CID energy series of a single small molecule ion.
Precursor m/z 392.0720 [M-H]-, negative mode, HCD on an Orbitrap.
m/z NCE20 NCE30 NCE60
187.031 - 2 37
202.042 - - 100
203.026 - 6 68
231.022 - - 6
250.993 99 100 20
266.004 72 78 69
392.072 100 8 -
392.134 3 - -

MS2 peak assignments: 266.004 C12H9ClNO2S-; 250.993 C12H8ClO2S-; 187.031 C12H8Cl-. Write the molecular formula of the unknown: C19H20ClNO4S. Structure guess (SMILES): O=S(=O)(NC1(C(=O)O)CCCCC1)c1ccc(-c2ccc(Cl)cc2)cc1.
